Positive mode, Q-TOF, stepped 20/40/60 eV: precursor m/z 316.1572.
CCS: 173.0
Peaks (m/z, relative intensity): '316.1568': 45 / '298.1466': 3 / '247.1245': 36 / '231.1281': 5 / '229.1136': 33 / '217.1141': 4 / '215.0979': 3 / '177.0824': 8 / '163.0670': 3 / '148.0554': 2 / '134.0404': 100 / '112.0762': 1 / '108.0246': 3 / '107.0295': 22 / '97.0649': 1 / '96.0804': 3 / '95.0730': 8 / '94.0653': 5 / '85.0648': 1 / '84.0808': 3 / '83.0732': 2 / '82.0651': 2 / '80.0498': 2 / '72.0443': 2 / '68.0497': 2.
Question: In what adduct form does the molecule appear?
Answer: [M+H]+
Question: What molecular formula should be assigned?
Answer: C16H18FN5O
Question: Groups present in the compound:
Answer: alcohol; tertiary amine; nitrile; benzene ring; piperidine; aryl fluoride
Question: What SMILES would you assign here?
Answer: N#Cc1ccc(CN2CCCC(O)(Cn3ccnn3)C2)cc1F
